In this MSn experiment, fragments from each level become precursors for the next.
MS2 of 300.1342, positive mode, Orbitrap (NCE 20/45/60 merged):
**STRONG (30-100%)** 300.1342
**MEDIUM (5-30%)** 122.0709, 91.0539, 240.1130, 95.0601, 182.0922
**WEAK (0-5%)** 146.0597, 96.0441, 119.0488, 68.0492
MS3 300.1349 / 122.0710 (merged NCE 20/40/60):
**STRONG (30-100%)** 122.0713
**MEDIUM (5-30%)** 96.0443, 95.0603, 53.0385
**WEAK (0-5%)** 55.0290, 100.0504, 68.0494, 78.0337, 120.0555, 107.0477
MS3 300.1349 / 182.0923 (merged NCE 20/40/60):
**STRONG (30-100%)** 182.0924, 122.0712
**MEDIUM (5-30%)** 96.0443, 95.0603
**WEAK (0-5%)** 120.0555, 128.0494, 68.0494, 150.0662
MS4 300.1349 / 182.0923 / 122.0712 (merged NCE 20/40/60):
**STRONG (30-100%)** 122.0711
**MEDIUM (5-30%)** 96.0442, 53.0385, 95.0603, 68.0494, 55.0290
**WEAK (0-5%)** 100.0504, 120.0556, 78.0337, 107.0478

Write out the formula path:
C16H18N3O3+, minus C10H10O3 gives C6H8N3+
C16H18N3O3+, minus C8H6O gives C8H12N3O2+, minus C2H4O2 gives C6H8N3+
ADDUCT: [M+H]+
FORMULA: C16H17N3O3
SMILES: COC(=O)C1CCn2c(nnc2C2Cc3ccccc3O2)C1
